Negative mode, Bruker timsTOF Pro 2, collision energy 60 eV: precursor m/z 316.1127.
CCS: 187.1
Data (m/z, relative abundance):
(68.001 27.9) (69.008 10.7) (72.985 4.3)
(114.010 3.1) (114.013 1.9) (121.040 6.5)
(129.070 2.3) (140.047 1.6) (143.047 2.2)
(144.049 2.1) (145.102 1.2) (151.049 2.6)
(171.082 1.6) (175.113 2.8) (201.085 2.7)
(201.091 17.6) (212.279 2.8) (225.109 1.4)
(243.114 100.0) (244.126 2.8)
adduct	[M-H]-
formula	C16H19N3O2S
groups	amide, benzene ring
smiles	Cc1nnc(NC(=O)C2(c3ccccc3C)CCOCC2)s1
